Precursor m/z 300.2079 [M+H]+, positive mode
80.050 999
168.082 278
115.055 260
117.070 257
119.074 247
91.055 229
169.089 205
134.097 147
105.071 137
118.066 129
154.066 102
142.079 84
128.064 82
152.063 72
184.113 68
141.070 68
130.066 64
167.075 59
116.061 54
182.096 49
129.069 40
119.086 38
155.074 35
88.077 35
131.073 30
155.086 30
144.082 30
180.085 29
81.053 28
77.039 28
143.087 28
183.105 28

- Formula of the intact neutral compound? C18H25N3O
- Key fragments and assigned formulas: 168.082 C12H10N+, 119.074 C8H9N+, 117.070 C9H9+, 115.055 C9H7+, 80.050 C5H6N+
- Identify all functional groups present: secondary amine; tertiary amine; benzene ring; morpholine
- 2D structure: c1(C)cccc(C(CNCc2cc[nH]c2)N2CCOCC2)c1
- Which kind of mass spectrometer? Bruker timsTOF Pro 2
- Energy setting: 60 eV
- CCS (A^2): 171.4
